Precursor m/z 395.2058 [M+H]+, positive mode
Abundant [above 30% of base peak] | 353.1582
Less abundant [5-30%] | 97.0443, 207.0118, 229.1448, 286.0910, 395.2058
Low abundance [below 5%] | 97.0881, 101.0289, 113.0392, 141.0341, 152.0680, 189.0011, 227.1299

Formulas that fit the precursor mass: C12H27ClF4N8 (+0.5 ppm), C20H25F3N4O (+1.2 ppm), C17H32ClFN4OS (+4.0 ppm); 38 CHNOPSFCl formulas within 5 ppm. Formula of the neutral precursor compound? C20H25F3N4O. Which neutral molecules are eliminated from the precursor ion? C3H6 (propene) to 353.1582. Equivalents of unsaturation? 9. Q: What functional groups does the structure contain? amide, benzene ring, pyrrolidine, imidazole, trifluoromethyl. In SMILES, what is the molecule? CC(C)n1c(N2CC3CN(C(=O)CCC(F)(F)F)CC3C2)nc2ccccc21. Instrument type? Orbitrap ID-X. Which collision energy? 45% (normalized).
